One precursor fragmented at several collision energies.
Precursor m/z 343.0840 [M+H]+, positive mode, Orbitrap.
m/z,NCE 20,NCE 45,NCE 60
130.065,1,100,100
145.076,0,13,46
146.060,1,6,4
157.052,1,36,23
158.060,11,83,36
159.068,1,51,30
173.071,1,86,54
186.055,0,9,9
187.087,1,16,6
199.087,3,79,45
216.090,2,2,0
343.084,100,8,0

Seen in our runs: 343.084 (C18H16ClN2O3+) tops the low-energy scan, 130.065 (C9H8N+) tops the high-energy scan.
Fragments	199.087 C12H11N2O+; 187.087 C11H11N2O+; 173.071 C10H9N2O+; 158.060 C10H8NO+; 145.076 C9H9N2+; 130.065 C9H8N+
Formula	C18H15ClN2O3
Smiles	O=C(COc1ccc(Cl)cc1)NCc1cccnc1-c1ccco1
